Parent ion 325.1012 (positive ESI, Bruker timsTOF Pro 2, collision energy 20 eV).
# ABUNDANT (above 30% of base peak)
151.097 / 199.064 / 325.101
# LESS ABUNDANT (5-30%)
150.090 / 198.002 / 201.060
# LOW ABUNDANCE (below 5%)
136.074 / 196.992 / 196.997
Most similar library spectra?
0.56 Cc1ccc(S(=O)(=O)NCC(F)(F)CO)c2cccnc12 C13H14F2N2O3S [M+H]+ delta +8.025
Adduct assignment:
[M+Na]+
State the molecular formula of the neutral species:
C13H22N2O2S2
Elucidated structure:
CCc1nc(CS(=O)C(C)C(=O)NCC(C)C)cs1
